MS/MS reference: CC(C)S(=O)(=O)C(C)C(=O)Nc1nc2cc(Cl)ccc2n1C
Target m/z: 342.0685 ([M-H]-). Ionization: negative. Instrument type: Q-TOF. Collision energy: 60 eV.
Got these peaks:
165.010 ... 100
93.001 ... 97 = C2H5O2S-
180.034 ... 31 = C8H7ClN3-
63.962 ... 31 = O2S-
143.048 ... 13
178.018 ... 4 = C8H5ClN3-
216.034 ... 4 = C11H7ClN3-
73.983 ... 3
166.019 ... 2 = C7H5ClN3-
